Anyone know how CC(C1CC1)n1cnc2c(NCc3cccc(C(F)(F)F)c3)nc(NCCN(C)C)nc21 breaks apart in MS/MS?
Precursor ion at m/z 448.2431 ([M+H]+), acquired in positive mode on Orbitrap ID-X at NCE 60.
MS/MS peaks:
{335.1222, 45.3} C15H14F3N6+
{315.1165, 5.2} C15H13F2N6+
{275.1039, 9.7}
{244.1429, 4.2} C12H16N6+
{243.1353, 3.7} C12H15N6+
{229.1195, 3.9} C11H13N6+
{203.1039, 3.2} C9H11N6+
{190.0961, 3.5}
{189.0882, 18.9}
{176.0804, 100.0}
{175.0727, 27.7}
{159.0414, 33.1}
{72.0807, 93.2} C4H10N+
{70.0650, 4.7} C4H8N+
{69.0697, 14.3} C5H9+
{44.0495, 4.9} C2H6N+
